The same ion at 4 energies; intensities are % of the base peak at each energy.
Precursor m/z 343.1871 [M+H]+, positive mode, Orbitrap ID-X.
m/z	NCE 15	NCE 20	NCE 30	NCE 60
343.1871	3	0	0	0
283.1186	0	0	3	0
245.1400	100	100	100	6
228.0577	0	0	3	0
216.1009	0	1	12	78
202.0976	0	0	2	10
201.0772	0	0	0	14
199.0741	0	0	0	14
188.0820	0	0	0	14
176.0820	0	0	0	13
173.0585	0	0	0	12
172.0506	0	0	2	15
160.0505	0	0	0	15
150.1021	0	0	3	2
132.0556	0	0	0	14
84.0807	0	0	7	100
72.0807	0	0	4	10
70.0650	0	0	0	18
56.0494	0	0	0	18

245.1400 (C13H17N4O+) dominates at low energy and 84.0807 (C5H10N+) at high energy.
{"fragments": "245.1400 C13H17N4O+; 202.0976 C11H12N3O+; 201.0772 C10H9N4O+; 199.0741 C11H9N3O+; 188.0820 C10H10N3O+; 176.0820 C9H10N3O+; 172.0506 C9H6N3O+; 160.0505 C8H6N3O+", "formula": "C17H22N6O2", "smiles": "CCc1noc(C(C)N2CCN(c3cccc4[nH]c(=O)[nH]c34)CC2)n1"}
